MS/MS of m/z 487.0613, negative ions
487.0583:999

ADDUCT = [M-H]-
FORMULA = C25H16N2O7S
INSTRUMENT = Orbitrap ID-X
COLLISION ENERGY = NCE 20
